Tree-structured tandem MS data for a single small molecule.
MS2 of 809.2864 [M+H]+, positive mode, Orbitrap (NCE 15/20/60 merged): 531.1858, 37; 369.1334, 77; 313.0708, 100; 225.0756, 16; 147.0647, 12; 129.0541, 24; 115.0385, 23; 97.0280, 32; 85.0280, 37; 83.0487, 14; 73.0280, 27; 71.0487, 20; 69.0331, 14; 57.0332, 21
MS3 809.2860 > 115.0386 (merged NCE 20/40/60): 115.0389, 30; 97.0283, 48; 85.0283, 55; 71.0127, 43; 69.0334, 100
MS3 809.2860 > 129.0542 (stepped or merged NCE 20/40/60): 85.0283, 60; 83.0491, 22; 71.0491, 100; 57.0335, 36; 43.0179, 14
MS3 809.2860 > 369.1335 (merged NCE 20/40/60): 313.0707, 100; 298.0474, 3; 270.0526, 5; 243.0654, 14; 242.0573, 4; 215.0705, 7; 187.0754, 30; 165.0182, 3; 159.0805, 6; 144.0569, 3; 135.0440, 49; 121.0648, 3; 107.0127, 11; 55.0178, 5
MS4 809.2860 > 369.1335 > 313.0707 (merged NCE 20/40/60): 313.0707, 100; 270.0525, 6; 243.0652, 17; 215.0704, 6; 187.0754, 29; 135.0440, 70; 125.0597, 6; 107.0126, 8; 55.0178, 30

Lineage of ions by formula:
C38H49O19+ -(C33H42O16)-> C5H7O3+
C38H49O19+ -(C32H40O16)-> C6H9O3+
C38H49O19+ -(C17H28O13)-> C21H21O6+ -(C4H8)-> C17H13O6+
formula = C38H48O19
class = Flavonoid glycosides
name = Epimedin B
smiles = COc1ccc(-c2oc3c(CC=C(C)C)c(OC4OC(CO)C(O)C(O)C4O)cc(O)c3c(=O)c2OC2OC(C)C(O)C(O)C2OC2OCC(O)C(O)C2O)cc1
main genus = Epimedium
